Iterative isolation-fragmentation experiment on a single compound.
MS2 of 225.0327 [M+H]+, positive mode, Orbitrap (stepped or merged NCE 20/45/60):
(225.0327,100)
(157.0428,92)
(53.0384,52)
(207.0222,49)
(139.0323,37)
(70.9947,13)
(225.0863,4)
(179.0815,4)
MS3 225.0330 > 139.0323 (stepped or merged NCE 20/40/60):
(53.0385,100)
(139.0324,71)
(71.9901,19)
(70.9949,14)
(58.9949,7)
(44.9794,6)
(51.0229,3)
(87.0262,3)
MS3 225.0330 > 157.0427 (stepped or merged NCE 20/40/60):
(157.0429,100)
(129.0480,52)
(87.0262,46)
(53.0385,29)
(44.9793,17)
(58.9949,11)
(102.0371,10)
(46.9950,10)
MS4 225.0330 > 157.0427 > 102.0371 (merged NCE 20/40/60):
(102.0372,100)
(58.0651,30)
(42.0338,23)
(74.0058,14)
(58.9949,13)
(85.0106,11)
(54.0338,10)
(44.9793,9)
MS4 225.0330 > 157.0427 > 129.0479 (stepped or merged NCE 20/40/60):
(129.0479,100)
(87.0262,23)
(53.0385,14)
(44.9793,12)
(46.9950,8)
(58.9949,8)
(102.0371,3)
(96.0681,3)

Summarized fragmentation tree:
C9H9N2O3S+ -(C3H2O3)-> C6H7N2S+
1. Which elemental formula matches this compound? C9H8N2O3S
2. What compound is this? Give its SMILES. Cc1sc2ncc(C(=O)O)c(=O)n2c1C
